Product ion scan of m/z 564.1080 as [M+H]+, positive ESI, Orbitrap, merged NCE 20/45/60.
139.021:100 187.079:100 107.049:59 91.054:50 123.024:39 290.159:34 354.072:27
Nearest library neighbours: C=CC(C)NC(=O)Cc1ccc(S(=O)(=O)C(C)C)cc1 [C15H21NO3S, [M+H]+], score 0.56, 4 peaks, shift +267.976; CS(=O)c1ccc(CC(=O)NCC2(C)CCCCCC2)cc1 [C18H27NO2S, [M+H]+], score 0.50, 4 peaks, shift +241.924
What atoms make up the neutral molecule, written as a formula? C25H20F7NO4S
Assign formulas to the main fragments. 139.021 C7H7OS+; 91.054 C7H7+
Anything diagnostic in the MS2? 91.054 = benzyl/tropylium
Which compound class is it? Benzenoids > Benzene and substituted derivatives > Biphenyls and derivatives
Output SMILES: CCS(=O)(=O)c1ccc(CC(=O)Nc2ccc(-c3ccc(C(O)(C(F)(F)F)C(F)(F)F)cc3F)cc2)cc1
